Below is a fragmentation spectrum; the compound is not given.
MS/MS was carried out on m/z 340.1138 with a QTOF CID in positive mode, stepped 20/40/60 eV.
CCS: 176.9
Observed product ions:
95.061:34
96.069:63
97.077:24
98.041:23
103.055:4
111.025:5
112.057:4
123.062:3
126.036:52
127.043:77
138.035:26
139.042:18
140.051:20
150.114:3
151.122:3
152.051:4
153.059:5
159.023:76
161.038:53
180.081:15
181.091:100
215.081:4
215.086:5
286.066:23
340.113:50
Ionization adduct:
[M+H]+
Which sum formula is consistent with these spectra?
C15H18FN3O3S
SMILES:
Cc1n[nH]c(C)c1S(=O)(=O)Nc1cc(F)ccc1OCC1CC1
